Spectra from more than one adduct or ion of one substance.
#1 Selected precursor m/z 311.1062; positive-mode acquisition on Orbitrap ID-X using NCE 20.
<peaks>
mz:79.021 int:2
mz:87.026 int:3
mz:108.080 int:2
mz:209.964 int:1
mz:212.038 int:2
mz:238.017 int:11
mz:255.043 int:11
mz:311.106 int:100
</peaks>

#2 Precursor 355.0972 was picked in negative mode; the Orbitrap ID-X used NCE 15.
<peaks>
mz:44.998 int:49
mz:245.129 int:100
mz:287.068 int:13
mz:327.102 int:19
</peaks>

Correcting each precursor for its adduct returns 310.0989 from 311.1062 as [M+H]+; 310.0990 from 355.0972 as [M+HCOO]-.
1. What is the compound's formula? C14H18N2O4S
2. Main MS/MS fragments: from the [M+H]+ precursor, 255.043 C10H11N2O4S+, 238.017 C10H8NO4S+
3. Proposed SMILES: CC(C)CNC(=O)c1cccc(N2C(=O)CCS2(=O)=O)c1
